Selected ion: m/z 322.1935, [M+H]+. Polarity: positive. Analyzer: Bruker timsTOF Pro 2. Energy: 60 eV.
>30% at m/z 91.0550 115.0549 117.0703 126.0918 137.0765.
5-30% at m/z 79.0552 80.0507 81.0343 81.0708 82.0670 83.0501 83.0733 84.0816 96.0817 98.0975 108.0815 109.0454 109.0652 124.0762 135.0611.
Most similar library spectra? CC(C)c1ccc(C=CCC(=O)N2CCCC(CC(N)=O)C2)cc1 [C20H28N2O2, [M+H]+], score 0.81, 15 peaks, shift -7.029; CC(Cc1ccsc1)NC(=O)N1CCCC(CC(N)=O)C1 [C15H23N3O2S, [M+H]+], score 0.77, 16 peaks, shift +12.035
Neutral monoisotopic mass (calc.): 321.1853
Which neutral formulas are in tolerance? C10H24FN9S (+0.9 ppm), C17H24FN3O2 (+3.0 ppm), C12H22F3N7 (-8.3 ppm), C16H32ClNOS (-9.6 ppm); 19 CHNOPSFCl formulas within 10 ppm
Deduce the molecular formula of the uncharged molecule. C17H24FN3O2
Calculated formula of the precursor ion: C17H25FN3O2+
Structure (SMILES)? Cc1ccc(C(C)NC(=O)N2CCCC(CC(N)=O)C2)cc1F
